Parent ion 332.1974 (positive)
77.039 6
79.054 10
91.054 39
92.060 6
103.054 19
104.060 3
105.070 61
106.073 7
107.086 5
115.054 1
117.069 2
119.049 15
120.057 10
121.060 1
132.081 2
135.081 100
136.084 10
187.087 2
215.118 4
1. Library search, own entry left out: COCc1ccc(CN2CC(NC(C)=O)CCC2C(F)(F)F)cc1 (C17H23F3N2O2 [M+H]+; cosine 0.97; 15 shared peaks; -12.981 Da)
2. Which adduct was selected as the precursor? [M+H]+
3. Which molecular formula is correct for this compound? C18H25N3O3
4. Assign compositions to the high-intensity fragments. 135.081 C9H11O+; 120.057 C6H6N3+; 119.049 C8H7O+; 105.070 C8H9+; 103.054 C8H7+; 91.054 C7H7+; 79.054 C6H7+; 77.039 C6H5+
5. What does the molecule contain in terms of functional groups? methoxy, secondary amine, benzene ring, pyrazole
6. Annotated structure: CCn1cc(OC2COCC2NCc2ccc(COC)cc2)cn1
7. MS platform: Bruker timsTOF Pro 2
8. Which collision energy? 40 eV
9. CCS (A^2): 183.9
